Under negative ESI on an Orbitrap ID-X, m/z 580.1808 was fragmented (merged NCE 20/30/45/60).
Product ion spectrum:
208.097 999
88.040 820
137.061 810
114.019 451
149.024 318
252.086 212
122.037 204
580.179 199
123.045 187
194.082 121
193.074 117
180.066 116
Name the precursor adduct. [M-H]-. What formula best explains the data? C30H31NO11. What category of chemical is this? Phenylpropanoids and polyketides / Depsides and depsidones. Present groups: carboxylic acid, ester, amide, phenol, methoxy, benzene ring. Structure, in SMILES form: COc1cc(C)c(C(=O)Oc2cc(C)c(C(=O)Oc3cc(C)c(C(=O)NC(C)C(=O)O)c(O)c3)c(OC)c2)c(OC)c1. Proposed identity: Amidepsine E.
